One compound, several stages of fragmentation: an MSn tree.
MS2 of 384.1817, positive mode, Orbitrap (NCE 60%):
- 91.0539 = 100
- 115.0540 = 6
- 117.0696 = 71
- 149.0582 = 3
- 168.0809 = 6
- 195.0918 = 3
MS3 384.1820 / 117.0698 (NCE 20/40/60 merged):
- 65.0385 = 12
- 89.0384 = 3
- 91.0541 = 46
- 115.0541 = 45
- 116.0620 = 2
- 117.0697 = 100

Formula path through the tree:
C23H22N5O+, minus C14H13N5O gives C9H9+
Adduct: [M+H]+
Formula: C23H21N5O
Smiles: O=C(NC1CCc2ccccc21)c1nnn(Cc2ccccc2)c1-n1cccc1
Name: 1-benzyl-N-(2,3-dihydro-1H-inden-1-yl)-5-(1H-pyrrol-1-yl)-1H-1,2,3-triazole-4-carboxamide
